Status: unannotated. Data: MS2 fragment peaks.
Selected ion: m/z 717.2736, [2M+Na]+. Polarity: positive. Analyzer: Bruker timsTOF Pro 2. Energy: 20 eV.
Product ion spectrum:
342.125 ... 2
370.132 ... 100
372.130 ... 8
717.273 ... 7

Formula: C16H21N5O2S
Name: N-{3-[(cyclohexanesulfinyl)methyl]phenyl}-2-(1H-1,2,3,4-tetrazol-1-yl)acetamide
Smiles: O=C(Cn1cnnn1)Nc1cccc(CS(=O)C2CCCCC2)c1
